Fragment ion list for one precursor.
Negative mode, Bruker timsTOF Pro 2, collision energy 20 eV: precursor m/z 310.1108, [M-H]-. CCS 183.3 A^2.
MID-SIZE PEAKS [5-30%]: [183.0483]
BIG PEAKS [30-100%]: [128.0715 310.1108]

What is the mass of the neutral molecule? 311.1191
What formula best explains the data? C15H21NO4S
Groups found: carboxylic acid; sulfonamide; benzene ring
Give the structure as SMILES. Cc1cccc(C)c1CS(=O)(=O)N(CC(=O)O)CC1CC1
Known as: 2-[N-(cyclopropylmethyl)(2,6-dimethylphenyl)methanesulfonamido]acetic acid
